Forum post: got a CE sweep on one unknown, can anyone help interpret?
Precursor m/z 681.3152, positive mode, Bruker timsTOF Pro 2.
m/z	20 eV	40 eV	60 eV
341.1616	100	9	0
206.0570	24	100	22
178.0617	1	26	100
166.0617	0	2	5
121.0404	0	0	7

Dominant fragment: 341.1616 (C18H21N4O3+) at low energy, 178.0617 (C8H8N3O2+) at high energy.
adduct	[2M+H]+
fragments	341.1616 C18H21N4O3+; 206.0570 C9H8N3O3+; 178.0617 C8H8N3O2+
formula	C18H20N4O3
smiles	CCc1cccc(C)c1NC(=O)Cn1c(=O)c(C#N)c(C)n(C)c1=O
